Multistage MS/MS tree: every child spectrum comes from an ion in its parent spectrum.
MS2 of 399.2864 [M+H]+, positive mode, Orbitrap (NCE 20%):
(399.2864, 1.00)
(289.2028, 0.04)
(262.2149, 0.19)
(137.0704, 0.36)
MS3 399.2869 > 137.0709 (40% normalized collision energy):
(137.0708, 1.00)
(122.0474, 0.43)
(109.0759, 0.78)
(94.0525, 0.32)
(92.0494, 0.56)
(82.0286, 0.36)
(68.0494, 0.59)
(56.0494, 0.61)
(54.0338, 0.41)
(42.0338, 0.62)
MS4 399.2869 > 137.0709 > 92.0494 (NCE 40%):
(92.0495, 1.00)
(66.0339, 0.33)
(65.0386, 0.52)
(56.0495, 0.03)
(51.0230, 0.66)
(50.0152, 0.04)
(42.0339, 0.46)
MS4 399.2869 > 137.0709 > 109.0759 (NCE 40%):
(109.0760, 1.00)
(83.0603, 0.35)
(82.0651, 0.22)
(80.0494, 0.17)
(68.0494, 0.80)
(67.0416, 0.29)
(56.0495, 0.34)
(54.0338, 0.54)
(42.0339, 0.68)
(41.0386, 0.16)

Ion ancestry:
C22H35N6O+ -(C15H26N4)-> C7H9N2O+ -(CH3NO)-> C6H6N+
C22H35N6O+ -(C15H26N4)-> C7H9N2O+ -(CO)-> C6H9N2+
Formula	C22H34N6O
Smiles	CCc1nn(C)cc1C(=O)N(Cc1cc(C)nc(N2CCCCC2)n1)CC(C)C
